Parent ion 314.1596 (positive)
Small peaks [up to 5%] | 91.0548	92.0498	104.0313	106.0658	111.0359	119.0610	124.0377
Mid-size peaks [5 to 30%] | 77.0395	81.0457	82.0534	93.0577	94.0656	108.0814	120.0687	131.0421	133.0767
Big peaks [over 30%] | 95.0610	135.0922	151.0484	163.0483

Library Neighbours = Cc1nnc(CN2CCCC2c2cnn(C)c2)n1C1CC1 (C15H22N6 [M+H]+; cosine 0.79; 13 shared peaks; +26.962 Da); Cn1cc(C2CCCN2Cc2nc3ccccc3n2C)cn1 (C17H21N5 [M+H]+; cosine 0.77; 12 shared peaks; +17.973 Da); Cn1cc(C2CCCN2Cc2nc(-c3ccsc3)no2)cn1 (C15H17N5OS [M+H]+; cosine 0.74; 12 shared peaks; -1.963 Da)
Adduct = [M+H]+
Neutral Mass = 313.1514
Candidate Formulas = C13H25F2NO3S (0.0 ppm), C11H19F4N5O (-0.8 ppm), C9H24FN7S2 (+1.5 ppm), C14H18F3N5 (+2.9 ppm), C10H25Cl2N7 (-8.1 ppm); 24 CHNOPSFCl formulas within 10 ppm
Formula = C14H18F3N5
Fragments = 163.0483 C6H6F3N2+, 151.0484 C5H6F3N2+, 135.0922 C8H11N2+, 133.0767 C8H9N2+, 131.0421 C5H5F2N2+, 108.0814 C7H10N+, 95.0610 C5H7N2+, 94.0656 C6H8N+
Smiles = Cn1cc(C2CCCN2Cc2nccn2CC(F)(F)F)cn1
Instrument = Bruker timsTOF Pro 2
Collision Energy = 60 eV
Ccs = 166.3
